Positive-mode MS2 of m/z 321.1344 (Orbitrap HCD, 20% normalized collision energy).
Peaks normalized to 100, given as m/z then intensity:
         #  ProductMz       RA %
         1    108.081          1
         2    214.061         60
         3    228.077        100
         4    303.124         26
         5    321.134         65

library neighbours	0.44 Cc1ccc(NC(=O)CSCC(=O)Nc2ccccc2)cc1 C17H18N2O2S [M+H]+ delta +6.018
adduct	[M+H]+
neutral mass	320.1273
formula	C18H16N4O2
fragments	303.124 C18H15N4O+; 228.077 C12H10N3O2+; 214.061 C11H8N3O2+
smiles	Cc1ccc(NC(=O)c2[nH]cnc2C(=O)Nc2ccccc2)cc1
